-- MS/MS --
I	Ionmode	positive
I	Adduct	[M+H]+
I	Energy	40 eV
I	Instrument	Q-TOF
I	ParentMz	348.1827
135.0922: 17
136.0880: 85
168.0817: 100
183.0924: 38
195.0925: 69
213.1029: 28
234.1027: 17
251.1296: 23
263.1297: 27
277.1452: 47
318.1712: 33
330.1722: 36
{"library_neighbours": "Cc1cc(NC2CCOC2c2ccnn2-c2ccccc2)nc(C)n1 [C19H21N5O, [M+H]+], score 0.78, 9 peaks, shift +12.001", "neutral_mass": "347.1746", "formula": "C20H21N5O", "precursor_ion": "C20H22N5O+", "smiles": "c1ccc(-n2nccc2C2OCCC2Nc2ccnc(C3CC3)n2)cc1"}
